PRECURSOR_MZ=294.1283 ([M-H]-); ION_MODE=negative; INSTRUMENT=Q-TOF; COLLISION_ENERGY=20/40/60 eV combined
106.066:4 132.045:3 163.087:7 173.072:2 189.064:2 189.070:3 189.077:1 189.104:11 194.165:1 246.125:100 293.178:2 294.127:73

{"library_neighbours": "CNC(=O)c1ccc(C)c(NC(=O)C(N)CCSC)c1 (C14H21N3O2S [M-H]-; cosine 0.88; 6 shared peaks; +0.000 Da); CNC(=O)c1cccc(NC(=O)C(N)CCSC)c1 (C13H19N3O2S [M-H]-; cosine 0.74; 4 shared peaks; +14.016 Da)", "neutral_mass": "295.1354", "candidate_formulas": "C14H21N3O2S (+0.4 ppm), C13H23ClFNO3 (+1.8 ppm), C11H19F2N3O4 (+4.1 ppm), C13H26ClNO2S (-5.8 ppm), C16H19F2NO2 (-9.5 ppm); 24 CHNOPSFCl formulas within 10 ppm", "formula": "C14H21N3O2S", "fragments": "246.125 C13H16N3O2-; 163.087 C9H11N2O-; 132.045 C8H6NO-; 106.066 C7H8N-", "smiles": "CNC(=O)c1ccc(NC(=O)C(N)CCSC)c(C)c1"}
